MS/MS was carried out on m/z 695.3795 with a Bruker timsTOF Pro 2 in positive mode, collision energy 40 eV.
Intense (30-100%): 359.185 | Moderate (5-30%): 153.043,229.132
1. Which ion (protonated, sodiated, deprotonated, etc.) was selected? [2M+Na]+
2. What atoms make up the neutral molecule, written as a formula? C20H24N4O
3. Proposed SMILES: Cc1ccc(NCc2cccc3cn[nH]c23)cc1NC(=O)C(C)(C)C
4. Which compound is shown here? N-(5-{[(1H-indazol-7-yl)methyl]amino}-2-methylphenyl)-2,2-dimethylpropanamide
